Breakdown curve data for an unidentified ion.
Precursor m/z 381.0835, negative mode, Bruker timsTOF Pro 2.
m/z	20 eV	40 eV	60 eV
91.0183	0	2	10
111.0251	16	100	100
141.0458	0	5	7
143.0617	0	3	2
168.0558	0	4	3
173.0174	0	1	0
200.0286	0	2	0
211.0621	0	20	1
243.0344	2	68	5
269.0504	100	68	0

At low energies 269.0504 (C13H9N4OS-) dominates the spectrum; 111.0251 (C6H4FO-) does so at high energies.
{"adduct": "[M-H]-", "fragments": "269.0504 C13H9N4OS-, 243.0344 C11H7N4OS-, 211.0621 C11H7N4O-, 111.0251 C6H4FO-", "formula": "C19H15FN4O2S", "smiles": "O=c1[nH]c(SCCOc2ccc(F)cc2)nc2c1cnn2-c1ccccc1"}
